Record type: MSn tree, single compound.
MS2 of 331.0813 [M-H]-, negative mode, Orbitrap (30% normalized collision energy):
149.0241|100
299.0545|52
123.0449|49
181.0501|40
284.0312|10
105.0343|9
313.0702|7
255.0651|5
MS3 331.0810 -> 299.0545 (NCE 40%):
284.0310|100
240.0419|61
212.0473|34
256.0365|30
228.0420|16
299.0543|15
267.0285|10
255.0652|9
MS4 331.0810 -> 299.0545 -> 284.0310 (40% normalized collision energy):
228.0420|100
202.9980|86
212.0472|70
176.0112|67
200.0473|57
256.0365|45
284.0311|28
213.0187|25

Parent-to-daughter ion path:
C17H15O7- -(CH4O)-> C16H11O6- -(CH3)-> C15H8O6-
Formula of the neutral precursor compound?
C17H16O7
Classification:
Benzene and substituted derivatives / Benzophenones
Origin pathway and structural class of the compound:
Polyketides / Aromatic polyketides
Name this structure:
Isosulochrin
Elucidated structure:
COC(=O)c1cc(OC)cc(O)c1C(=O)c1c(O)cc(C)cc1O
